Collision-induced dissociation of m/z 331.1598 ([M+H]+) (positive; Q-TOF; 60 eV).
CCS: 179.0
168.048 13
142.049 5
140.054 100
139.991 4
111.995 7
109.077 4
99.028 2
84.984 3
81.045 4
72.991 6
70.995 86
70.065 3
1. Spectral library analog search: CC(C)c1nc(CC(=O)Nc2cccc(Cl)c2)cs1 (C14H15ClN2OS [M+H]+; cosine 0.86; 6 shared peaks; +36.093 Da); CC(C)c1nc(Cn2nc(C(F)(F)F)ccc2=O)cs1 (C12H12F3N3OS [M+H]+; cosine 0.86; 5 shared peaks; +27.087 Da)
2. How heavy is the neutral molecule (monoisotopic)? 330.1514
3. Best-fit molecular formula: C17H22N4OS
4. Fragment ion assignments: 168.048 C8H10NOS+; 140.054 C7H10NS+; 109.077 C6H9N2+; 81.045 C4H5N2+
5. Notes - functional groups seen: amide; pyridine; piperazine; thiazole
6. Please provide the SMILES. CCCc1nc(C)c(C(=O)N2CCN(c3ccccn3)CC2)s1
